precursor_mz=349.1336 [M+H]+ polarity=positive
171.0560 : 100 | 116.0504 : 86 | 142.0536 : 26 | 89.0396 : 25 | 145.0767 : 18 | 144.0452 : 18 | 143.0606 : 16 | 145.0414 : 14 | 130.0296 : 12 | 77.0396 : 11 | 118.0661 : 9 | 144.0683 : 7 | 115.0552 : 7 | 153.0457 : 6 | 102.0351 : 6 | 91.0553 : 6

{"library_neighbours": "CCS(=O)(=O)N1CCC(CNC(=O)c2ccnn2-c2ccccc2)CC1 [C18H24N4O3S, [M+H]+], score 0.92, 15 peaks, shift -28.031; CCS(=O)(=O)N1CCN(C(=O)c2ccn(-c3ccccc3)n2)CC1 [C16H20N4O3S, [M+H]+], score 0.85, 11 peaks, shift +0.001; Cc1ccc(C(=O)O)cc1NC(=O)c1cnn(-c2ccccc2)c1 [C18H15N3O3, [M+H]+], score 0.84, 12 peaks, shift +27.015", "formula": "C16H20N4O3S", "diagnostic_ions": "77.0396 = phenyl", "smiles": "CS(=O)(=O)N1CCC(CNC(=O)c2ccnn2-c2ccccc2)C1", "instrument": "Bruker timsTOF Pro 2", "collision_energy": "60 eV", "ccs": "174.9"}
